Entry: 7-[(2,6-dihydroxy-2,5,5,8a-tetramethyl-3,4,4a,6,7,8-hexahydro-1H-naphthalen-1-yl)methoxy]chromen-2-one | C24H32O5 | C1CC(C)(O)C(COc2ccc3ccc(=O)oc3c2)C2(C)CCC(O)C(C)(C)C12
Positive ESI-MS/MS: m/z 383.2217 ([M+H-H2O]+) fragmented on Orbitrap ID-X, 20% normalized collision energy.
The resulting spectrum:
strong (>30%): 383.2224 203.1791 163.0386
medium (5-30%): 133.1009 109.1008 107.0851
